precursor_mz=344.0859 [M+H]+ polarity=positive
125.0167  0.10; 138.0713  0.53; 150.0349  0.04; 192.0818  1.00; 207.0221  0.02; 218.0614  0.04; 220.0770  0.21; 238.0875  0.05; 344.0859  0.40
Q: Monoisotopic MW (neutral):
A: 343.0791
Q: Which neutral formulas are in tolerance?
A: C16H16ClF2NO3 (-0.2 ppm), C17H14FN3O2S (-1.3 ppm), C10H19F5NO2PS (-2.3 ppm), C10H17ClF2N5O2P (+2.9 ppm); 47 CHNOPSFCl formulas within 5 ppm
Q: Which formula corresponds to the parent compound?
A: C17H14FN3O2S
Q: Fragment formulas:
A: 192.0818 C11H11FNO+, 150.0349 C8H5FNO+, 138.0713 C8H9FN+, 125.0167 C5H5N2S+
Q: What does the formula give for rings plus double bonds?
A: 12
Q: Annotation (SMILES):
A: C1C(c2nc(-c3cccs3)no2)CC(=O)N1c1ccc(C)c(F)c1
Q: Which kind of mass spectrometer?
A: Orbitrap ID-X
Q: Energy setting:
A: NCE 20%
